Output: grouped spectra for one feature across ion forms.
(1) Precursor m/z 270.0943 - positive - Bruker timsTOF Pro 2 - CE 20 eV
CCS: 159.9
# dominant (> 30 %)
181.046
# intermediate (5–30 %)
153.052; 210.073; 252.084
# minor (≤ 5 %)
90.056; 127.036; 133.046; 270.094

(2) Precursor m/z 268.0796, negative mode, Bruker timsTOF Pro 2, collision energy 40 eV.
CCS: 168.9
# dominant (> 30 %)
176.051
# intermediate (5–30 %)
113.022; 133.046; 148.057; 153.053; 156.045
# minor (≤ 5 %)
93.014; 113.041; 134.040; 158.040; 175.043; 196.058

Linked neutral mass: 269.0870 from 270.0943 as [M+H]+; 269.0869 from 268.0796 as [M-H]-
What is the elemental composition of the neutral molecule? C13H13F2NO3
List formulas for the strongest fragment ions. from the [M+H]+ precursor, 252.084 C13H12F2NO2+, 210.073 C11H10F2NO+, 181.046 C10H7F2O+, 153.052 C9H7F2+
Candidate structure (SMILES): O=C(O)CCNC(=O)C1CC1c1cc(F)ccc1F
